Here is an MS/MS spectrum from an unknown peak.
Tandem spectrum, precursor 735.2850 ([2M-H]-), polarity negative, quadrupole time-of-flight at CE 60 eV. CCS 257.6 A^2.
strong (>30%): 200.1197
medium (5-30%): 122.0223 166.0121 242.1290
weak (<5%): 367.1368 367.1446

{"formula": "C17H19F3N4O2", "smiles": "O=C(CC(=O)N1CCC(c2nc3ccccc3[nH]2)CC1)NCC(F)(F)F"}
